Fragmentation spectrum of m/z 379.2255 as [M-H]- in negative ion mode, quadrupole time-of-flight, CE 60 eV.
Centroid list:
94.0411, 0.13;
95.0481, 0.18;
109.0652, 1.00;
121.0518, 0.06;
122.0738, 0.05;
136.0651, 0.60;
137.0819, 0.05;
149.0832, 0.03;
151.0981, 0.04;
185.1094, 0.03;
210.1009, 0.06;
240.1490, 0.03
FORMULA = C21H28N6O
SMILES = CCc1nc(CN2CCOCC2c2c(C)nn(Cc3ccccc3)c2C)n[nH]1
